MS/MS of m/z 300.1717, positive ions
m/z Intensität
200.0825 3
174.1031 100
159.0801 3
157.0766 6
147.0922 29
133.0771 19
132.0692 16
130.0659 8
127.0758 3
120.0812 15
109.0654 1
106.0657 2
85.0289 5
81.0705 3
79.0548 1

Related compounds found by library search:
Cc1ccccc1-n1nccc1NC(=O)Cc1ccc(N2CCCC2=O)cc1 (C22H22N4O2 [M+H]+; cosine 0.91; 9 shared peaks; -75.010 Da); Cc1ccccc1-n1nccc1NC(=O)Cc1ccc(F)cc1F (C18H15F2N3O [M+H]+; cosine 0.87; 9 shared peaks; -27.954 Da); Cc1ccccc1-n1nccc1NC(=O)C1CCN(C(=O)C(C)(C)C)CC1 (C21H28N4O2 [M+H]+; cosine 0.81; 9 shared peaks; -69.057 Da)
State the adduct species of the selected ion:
[M+H]+
Which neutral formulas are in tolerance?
C12H24F3N3S (+0.4 ppm), C17H21N3O2 (+3.5 ppm), C14H25ClF3N (+5.6 ppm); 22 CHNOPSFCl formulas within 10 ppm
What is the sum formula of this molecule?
C17H21N3O2
Peak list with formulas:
174.1031 C10H12N3+, 157.0766 C10H9N2+, 127.0758 C7H11O2+, 85.0289 C4H5O2+
The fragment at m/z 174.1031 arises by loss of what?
C7H10O2
Which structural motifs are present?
amide; benzene ring; pyrazole
Suggested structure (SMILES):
Cc1ccccc1-n1nccc1NC(=O)CCC1CCCO1
Instrument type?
Bruker timsTOF Pro 2
CE:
40 eV
Collision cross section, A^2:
164.8
